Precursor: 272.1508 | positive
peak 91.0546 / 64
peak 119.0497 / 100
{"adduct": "[M+H]+", "candidate_formulas": "C14H17N5O (+0.8 ppm), C12H22N3O2P (-5.3 ppm), C9H17F4N5 (+5.6 ppm); 14 CHNOPSFCl formulas within 10 ppm", "formula": "C14H17N5O", "fragments": "119.0497 C8H7O+; 91.0546 C7H7+", "smiles": "Cc1ccc(C(=O)NC(C)c2nnnn2C2CC2)cc1", "instrument": "Bruker timsTOF Pro 2", "collision_energy": "40 eV", "ccs": "165.1"}
